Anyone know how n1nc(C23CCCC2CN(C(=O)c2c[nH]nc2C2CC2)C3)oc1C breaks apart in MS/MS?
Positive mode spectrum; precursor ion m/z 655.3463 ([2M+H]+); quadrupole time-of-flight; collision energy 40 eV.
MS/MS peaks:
m/e INTENSITY annotation
135.056 25 C7H7N2O+
194.130 50 C10H16N3O+
220.110 11 C11H14N3O2+
328.177 100 C17H22N5O2+
CCS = 248.1
